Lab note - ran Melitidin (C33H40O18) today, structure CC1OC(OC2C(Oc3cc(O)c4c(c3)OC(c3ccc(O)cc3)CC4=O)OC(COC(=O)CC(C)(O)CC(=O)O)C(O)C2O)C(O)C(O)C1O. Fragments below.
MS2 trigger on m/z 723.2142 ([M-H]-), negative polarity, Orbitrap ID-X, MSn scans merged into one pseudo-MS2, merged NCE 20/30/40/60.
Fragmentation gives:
high (30-100%): 119.0502 151.0036 271.0599. mid (5-30%): 41.0031 63.0239 65.0031 83.0137 107.0137.
